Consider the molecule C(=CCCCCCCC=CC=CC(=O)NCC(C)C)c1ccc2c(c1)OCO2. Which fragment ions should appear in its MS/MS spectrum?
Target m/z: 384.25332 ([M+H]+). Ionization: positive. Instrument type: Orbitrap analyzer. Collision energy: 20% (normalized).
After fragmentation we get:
{"peaks": {"86.09605": [21, "C5H12N+"],"135.04375": [26, "C8H7O2+"],"161.05972": [4, "C10H9O2+"],"175.07544": [4, "C11H11O2+"],"187.07516": [5, "C12H11O2+"],"283.16974": [20, "C19H23O2+"],"311.16425": [8, "C20H23O3+"],"384.25403": [100, "C24H34NO3+"]}}
